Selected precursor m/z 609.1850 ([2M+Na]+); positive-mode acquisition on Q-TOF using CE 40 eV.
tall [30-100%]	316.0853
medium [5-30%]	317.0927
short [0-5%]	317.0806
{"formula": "C14H13F2N3O2"}
